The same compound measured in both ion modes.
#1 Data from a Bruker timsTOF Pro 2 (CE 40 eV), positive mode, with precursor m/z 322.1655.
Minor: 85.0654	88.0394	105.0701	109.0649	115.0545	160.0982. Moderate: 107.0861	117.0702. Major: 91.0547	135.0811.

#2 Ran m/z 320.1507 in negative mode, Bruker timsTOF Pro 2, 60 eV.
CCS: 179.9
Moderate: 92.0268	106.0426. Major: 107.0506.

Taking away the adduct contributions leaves 321.1582 from 322.1655 as [M+H]+, 321.1580 from 320.1507 as [M-H]-.
FORMULA: C17H23NO5
FRAGMENTS: from the [M-H]- precursor, 107.0506 C7H7O-; 106.0426 C7H6O-; 92.0268 C6H4O-
SMILES: Cc1cccc(OC(C)C(=O)N(CC(=O)O)C2CCOCC2)c1
NAME: 2-[2-(3-methylphenoxy)-N-(oxan-4-yl)propanamido]acetic acid
